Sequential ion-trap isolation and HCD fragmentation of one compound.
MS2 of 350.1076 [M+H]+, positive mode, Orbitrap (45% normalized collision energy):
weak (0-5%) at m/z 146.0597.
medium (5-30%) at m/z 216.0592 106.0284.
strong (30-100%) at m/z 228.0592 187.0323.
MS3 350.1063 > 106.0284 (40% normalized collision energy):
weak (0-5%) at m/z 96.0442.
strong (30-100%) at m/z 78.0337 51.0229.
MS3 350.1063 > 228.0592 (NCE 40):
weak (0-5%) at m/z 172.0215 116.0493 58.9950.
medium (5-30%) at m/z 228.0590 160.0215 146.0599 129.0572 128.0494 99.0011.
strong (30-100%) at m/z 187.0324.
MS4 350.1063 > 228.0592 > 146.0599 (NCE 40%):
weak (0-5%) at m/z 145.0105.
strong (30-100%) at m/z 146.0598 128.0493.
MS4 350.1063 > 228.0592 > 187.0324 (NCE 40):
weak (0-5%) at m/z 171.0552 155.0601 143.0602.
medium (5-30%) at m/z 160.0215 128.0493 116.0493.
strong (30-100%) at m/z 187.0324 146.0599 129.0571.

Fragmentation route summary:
C18H16N5OS+ -(C12H12N4S)-> C6H4NO+
C18H16N5OS+ -(C6H6N2O)-> C12H10N3S+ -(C2H3N)-> C10H7N2S+
Q: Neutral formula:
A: C18H15N5OS
Q: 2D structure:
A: Cc1nn2c(CNC(=O)c3cccnc3)c(-c3ccccc3)nc2s1
Q: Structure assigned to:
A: N-({2-METHYL-6-PHENYLIMIDAZO[2,1-B][1,3,4]THIADIAZOL-5-YL}METHYL)PYRIDINE-3-CARBOXAMIDE
